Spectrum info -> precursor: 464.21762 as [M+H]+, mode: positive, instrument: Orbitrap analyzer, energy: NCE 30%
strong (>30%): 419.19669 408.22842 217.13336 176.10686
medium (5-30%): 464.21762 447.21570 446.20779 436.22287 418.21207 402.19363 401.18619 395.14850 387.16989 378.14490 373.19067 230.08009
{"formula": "C26H29N3O5", "smiles": "CC1(C)C=Cc2c(ccc3c2[N+]([O-])=C2C3(O)CC34NC(=O)C5(CCCN5C3=O)CC4C2(C)C)O1", "name": "(-)-Notoamide U"}
